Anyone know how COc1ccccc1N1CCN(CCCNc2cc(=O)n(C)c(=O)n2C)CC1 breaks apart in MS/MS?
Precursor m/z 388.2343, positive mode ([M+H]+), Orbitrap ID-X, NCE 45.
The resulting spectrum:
> 30 %: 70.065 [C4H8N+], 190.110, 196.108 [C9H14N3O2+], 205.133 [C12H17N2O+], 233.164 [C14H21N2O+]
5–30 %: 82.065 [C5H8N+], 84.080 [C5H10N+], 131.085 [C10H11+], 139.086, 141.065 [C6H9N2O2+], 150.091 [C9H12NO+], 162.091 [C10H12NO+], 168.076 [C7H10N3O2+], 195.065, 219.149 [C13H19N2O+], 247.167
